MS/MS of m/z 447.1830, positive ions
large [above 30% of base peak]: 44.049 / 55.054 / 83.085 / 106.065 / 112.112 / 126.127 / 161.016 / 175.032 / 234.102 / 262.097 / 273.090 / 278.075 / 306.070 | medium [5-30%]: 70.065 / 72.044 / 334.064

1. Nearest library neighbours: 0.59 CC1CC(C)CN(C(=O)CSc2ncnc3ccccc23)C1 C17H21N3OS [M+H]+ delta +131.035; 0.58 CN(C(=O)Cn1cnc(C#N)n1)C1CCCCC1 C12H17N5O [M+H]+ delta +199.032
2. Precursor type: [M+H]+
3. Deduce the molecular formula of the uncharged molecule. C25H26N4O2S
4. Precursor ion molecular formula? C25H27N4O2S+
5. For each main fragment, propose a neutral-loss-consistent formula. 306.070 C17H12N3OS+, 278.075 C16H12N3S+, 175.032 C9H7N2S+, 126.127 C8H16N+, 112.112 C7H14N+, 83.085 C6H11+, 55.054 C4H7+, 44.049 C2H6N+
6. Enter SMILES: N1=C2c3ccccc3N=C(SCC(=O)N(C)C3CCCCC3)N2C(=O)C1c1ccccc1
7. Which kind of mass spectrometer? Orbitrap ID-X
8. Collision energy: 60% (normalized)
